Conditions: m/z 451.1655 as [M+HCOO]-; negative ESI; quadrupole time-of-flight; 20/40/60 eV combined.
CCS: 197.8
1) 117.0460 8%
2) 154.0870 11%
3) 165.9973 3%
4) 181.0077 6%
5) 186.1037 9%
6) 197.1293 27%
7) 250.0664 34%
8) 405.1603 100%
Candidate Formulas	C19H26N4O4S (-0.4 ppm), C20H27FN4S2 (+2.9 ppm), C21H30Cl2F2O (+7.7 ppm); 140 CHNOPSFCl formulas within 10 ppm
Formula	C19H26N4O4S
Precursor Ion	C20H27N4O6S-
Fragments	405.1603 C19H25N4O4S-, 197.1293 C10H17N2O2-, 181.0077 C7H5N2O2S-, 154.0870 C8H12NO2-
Rdbe	9
Smiles	CC(NC(=O)C(C)(C)C)C(=O)N1CCN(S(=O)(=O)c2ccc(C#N)cc2)CC1
Name	N-{1-[4-(4-cyanobenzenesulfonyl)piperazin-1-yl]-1-oxopropan-2-yl}-2,2-dimethylpropanamide
